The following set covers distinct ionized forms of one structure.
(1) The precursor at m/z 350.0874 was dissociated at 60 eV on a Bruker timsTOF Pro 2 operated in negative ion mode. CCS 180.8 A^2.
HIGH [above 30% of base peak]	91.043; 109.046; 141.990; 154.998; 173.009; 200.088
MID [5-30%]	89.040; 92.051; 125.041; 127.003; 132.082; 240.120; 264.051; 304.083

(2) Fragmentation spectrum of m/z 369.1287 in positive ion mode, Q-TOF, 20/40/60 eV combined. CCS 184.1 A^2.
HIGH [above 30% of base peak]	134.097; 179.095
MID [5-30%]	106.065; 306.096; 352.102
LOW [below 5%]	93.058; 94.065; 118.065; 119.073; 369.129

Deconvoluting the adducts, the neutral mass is 351.0947 from 350.0874 as [M-H]-; 351.0949 from 369.1287 as [M+NH4]+.
- What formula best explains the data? C17H18FNO4S
- Key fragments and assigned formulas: from the [M+NH4]+ precursor, 352.102 C17H19FNO4S+; 306.096 C16H17FNO2S+; 134.097 C9H12N+
- Which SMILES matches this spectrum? Cc1c(F)cccc1S(=O)(=O)Nc1ccc(C(C)(C)C(=O)O)cc1
